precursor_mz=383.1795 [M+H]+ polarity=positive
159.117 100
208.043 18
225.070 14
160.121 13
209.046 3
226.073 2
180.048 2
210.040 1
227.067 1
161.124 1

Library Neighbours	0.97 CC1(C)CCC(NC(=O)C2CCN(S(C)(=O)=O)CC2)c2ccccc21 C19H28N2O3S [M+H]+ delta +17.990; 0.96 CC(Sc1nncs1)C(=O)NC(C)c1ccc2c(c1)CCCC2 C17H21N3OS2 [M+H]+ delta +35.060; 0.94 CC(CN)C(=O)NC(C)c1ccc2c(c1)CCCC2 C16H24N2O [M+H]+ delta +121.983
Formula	C22H26N2O2S
Fragments	225.070 C10H13N2O2S+; 208.043 C10H10NO2S+; 159.117 C12H15+
Groups	amide; thioether; benzene ring
Smiles	CC(=O)Nc1ccc(SCC(=O)NC(C)c2ccc3c(c2)CCCC3)cc1
Name	2-[(4-acetamidophenyl)sulfanyl]-N-[1-(5,6,7,8-tetrahydronaphthalen-2-yl)ethyl]acetamide
Instrument	Bruker timsTOF Pro 2
Collision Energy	20 eV
Ccs	193.8
